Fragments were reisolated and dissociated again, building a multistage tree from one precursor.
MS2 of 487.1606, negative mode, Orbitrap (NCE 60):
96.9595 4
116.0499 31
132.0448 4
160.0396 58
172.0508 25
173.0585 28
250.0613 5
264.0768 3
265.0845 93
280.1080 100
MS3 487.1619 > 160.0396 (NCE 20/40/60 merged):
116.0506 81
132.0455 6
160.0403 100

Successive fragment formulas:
C26H23N4O6- -(C17H17N3O4)-> C9H6NO2-
Anyone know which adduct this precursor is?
[M+HCOO]-
What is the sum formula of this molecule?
C25H22N4O4
Best-matching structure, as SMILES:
COc1ccc(-n2c(C)nc3ccc(NC(=O)CNC(=O)c4ccccc4)cc3c2=O)cc1
